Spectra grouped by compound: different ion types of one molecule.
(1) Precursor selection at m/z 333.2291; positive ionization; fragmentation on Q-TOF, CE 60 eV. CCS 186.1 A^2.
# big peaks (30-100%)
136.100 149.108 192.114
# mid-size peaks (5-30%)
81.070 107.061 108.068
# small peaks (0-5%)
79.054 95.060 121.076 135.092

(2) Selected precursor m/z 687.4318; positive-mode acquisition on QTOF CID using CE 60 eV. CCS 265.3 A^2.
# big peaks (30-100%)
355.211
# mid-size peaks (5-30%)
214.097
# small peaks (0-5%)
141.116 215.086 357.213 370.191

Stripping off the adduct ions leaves 332.2218 from 333.2291 as [M+H]+; 332.2213 from 687.4318 as [2M+Na]+.
Q: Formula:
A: C18H28N4O2
Q: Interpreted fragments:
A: from the [M+H]+ precursor, 192.114 C10H14N3O+; 149.108 C9H13N2+; 136.100 C8H12N2+; 108.068 C6H8N2+; 107.061 C6H7N2+
Q: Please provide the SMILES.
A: C12(CCCC1)CN(C(=O)NCCc1cn3c(n1)CCCC3)CCO2
Q: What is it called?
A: N-(2-{5H,6H,7H,8H-imidazo[1,2-a]pyridin-2-yl}ethyl)-6-oxa-9-azaspiro[4.5]decane-9-carboxamide
